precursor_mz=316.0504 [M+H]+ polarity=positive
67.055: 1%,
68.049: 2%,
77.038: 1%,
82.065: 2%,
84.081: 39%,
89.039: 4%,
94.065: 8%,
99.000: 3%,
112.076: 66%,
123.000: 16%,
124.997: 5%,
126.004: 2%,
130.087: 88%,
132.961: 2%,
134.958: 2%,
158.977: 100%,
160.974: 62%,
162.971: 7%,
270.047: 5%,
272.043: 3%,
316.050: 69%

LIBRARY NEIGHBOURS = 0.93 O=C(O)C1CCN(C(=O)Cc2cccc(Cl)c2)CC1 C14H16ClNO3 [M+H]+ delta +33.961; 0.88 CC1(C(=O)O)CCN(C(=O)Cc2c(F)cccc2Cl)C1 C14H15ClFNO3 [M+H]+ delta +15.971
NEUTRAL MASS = 315.0429
CANDIDATE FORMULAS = C14H15Cl2NO3 (+0.7 ppm), C12H14ClN3O3S (-4.2 ppm), C8H15ClF4NO3P (+5.4 ppm), C8H15FN3O5PS (-7.2 ppm); 70 CHNOPSFCl formulas within 10 ppm
FORMULA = C14H15Cl2NO3
PRECURSOR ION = C14H16Cl2NO3+
FRAGMENTS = 270.047 C13H14Cl2NO+; 158.977 C7H5Cl2+; 130.087 C6H12NO2+; 123.000 C7H4Cl+; 112.076 C6H10NO+; 94.065 C6H8N+; 89.039 C7H5+; 84.081 C5H10N+
NEUTRAL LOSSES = CH2O2 (formic acid (or H2O + CO)) to 270.047
DIAGNOSTIC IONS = 84.081 = tetrahydropyridinium (piperidine type)
SMILES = O=C(O)C1CCN(C(=O)Cc2ccc(Cl)c(Cl)c2)CC1
NAME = 1-[2-(3,4-dichlorophenyl)acetyl]piperidine-4-carboxylic acid
INSTRUMENT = Bruker timsTOF Pro 2
COLLISION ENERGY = stepped 20/40/60 eV
CCS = 171.5
